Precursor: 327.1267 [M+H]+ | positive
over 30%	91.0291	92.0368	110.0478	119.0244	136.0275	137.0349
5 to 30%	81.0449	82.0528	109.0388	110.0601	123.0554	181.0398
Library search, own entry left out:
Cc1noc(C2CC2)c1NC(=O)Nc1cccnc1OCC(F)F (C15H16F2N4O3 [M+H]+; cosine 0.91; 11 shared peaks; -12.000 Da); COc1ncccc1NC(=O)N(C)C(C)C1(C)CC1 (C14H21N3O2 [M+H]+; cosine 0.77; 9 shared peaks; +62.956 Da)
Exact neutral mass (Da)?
326.1190
Formulas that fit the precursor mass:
C16H20ClFN2O2 (-1.0 ppm), C14H16F2N4O3 (+1.2 ppm), C9H17ClF2N8O (+3.8 ppm), C16H19FO6 (+8.8 ppm), C12H24ClN2O4P (+9.8 ppm); 55 CHNOPSFCl formulas within 10 ppm
Formula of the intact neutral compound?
C14H16F2N4O3
Annotate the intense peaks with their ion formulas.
137.0349 C6H5N2O2+; 123.0554 C6H7N2O+; 119.0244 C6H3N2O+; 110.0478 C5H6N2O+; 92.0368 C5H4N2+; 91.0291 C5H3N2+; 82.0528 C4H6N2+; 81.0449 C4H5N2+
Degrees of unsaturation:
8
Putative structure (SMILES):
CCc1onc(C)c1NC(=O)Nc1cccnc1OCC(F)F
MS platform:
Bruker timsTOF Pro 2
Energy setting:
60 eV
Collision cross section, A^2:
171.6
